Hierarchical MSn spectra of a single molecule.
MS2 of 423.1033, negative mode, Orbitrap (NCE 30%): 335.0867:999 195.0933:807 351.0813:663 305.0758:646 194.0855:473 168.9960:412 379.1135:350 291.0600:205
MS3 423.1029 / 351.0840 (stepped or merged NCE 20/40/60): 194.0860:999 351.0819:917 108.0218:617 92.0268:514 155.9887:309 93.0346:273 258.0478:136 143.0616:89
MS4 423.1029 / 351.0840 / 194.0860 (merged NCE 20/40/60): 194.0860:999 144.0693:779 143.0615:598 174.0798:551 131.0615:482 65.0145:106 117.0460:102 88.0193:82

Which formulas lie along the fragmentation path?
C19H20FN2O6S-, minus C3H4O2 gives C16H16FN2O4S-
{"adduct": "[M-H]-", "formula": "C19H21FN2O6S", "smiles": "CCOc1ccc(S(=O)(=O)Nc2cc(F)cc(N3CCOCC3)c2)cc1C(=O)O"}
